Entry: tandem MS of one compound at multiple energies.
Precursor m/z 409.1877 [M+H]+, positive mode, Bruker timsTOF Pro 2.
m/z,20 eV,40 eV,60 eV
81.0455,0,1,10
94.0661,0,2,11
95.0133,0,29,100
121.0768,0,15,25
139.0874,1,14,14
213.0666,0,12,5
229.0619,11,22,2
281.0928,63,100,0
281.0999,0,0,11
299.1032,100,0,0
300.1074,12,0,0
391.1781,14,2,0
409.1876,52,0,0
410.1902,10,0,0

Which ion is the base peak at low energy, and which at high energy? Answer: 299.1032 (C16H15N2O4+) and 95.0133 (C5H3O2+), respectively.
Annotated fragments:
391.1781 C22H23N4O3+; 299.1032 C16H15N2O4+; 281.0928 C16H13N2O3+; 229.0619 C12H9N2O3+; 213.0666 C12H9N2O2+; 139.0874 C7H11N2O+; 121.0768 C7H9N2+; 95.0133 C5H3O2+
MolecularFormula:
C22H24N4O4
Structure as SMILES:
CC(C)n1cc(C2OCCC2C(=O)Nc2cccc(NC(=O)c3ccoc3)c2)cn1
